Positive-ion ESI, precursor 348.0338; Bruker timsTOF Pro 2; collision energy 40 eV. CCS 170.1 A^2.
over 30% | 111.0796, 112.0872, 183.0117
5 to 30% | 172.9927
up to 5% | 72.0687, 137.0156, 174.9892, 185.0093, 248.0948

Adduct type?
[M+H]+
Exact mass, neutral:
347.0262
Q: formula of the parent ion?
C13H16Cl2N3O2S+
Identify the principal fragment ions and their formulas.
137.0156 C8H6Cl+, 112.0872 C5H10N3+
Interpret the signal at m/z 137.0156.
C8H6Cl+
Neutral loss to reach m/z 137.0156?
C5H10ClN3O2S
Neutral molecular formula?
C13H15Cl2N3O2S
What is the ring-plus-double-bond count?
7
Substructures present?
sulfone, benzene ring, aryl chloride
Predicted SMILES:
Cc1nnc(CS(=O)(=O)C(C)c2ccc(Cl)c(Cl)c2)n1C
Molecule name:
3-{[1-(3,4-dichlorophenyl)ethanesulfonyl]methyl}-4,5-dimethyl-4H-1,2,4-triazole
